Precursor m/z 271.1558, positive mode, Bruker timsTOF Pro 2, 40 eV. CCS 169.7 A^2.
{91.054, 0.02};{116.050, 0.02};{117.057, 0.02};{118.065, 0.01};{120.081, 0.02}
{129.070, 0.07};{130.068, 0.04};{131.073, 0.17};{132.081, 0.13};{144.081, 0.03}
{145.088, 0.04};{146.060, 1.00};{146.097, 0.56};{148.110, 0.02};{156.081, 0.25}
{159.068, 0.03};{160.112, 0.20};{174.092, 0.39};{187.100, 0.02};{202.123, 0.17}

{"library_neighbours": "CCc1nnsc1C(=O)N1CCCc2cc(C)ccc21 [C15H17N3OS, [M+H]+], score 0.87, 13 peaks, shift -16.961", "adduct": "[M+H]+", "neutral_mass": "270.1481", "formula": "C15H18N4O", "groups": "amide; benzene ring", "smiles": "Cc1ccc2c(c1)CCCN2C(=O)CCn1cncn1"}
